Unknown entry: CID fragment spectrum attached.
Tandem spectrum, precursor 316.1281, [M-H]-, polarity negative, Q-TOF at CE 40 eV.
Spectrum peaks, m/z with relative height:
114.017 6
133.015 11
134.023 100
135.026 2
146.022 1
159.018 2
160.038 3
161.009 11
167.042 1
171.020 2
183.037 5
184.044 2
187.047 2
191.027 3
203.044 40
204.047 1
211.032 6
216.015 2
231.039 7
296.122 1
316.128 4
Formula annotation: C14H18F3N3O2. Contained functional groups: amide, piperidine, trifluoromethyl. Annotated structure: CC(NC(=O)c1c[nH]c(C(F)(F)F)c1)C(=O)N1CCCCC1.
